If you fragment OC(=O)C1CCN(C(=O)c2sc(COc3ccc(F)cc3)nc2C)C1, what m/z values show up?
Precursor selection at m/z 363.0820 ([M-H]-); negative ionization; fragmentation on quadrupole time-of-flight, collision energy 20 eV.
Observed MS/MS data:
363.0804[1000] C17H16FN2O4S-;222.0377[856];150.0323[288];111.0253[234] C6H4FO-;319.0905[215] C16H16FN2O2S-;253.0599[68]
252.0570[59] C11H12N2O3S-;319.0834[50];252.0620[36]
CCS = 196.3
